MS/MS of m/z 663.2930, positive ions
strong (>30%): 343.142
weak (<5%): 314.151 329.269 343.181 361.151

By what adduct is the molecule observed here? [2M+Na]+
Formula: C20H20N2O2
Compute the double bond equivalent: 12
Instrument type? Bruker timsTOF Pro 2
Collision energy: 20/40/60 eV combined
Collision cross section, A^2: 263.3
